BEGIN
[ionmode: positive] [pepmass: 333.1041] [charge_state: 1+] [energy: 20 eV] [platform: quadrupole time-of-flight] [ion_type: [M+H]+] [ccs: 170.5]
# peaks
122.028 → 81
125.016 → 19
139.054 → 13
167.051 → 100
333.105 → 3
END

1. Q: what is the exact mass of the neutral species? 332.0961
2. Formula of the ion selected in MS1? C14H22ClN2O3S+
3. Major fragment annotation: 122.028 C3H8NO2S+
4. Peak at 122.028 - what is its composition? C3H8NO2S+
5. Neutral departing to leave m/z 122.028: C11H14ClNO
6. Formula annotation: C14H21ClN2O3S
7. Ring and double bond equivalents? 5
8. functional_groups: amide, sulfonamide, benzene ring, aryl chloride
9. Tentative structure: CC(NS(C)(=O)=O)C(=O)NC(C)(C)Cc1ccccc1Cl
10. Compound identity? N-[1-(2-chlorophenyl)-2-methylpropan-2-yl]-2-methanesulfonamidopropanamide
